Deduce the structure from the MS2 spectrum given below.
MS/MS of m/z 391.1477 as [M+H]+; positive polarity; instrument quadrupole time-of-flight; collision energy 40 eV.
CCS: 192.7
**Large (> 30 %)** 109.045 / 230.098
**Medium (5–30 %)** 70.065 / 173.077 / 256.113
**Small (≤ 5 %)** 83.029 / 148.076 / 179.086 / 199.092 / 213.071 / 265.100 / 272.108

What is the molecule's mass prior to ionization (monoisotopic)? 390.1413. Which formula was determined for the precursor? C20H24FN2O3S+. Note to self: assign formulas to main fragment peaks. 256.113 C16H15FNO+, 109.045 C7H6F+, 70.065 C4H8N+. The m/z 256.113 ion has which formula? C16H15FNO+. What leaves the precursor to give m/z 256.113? C4H9NO2S. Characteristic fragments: 109.045 = fluorobenzyl; 70.065 = pyrrolinium (proline/pyrrolidine immonium). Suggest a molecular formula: C20H23FN2O3S. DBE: 10. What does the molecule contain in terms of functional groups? amide, sulfonamide, benzene ring, pyrrolidine, aryl fluoride. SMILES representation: Cc1ccc(S(=O)(=O)N2CCCC2)cc1C(=O)N(C)Cc1cccc(F)c1.
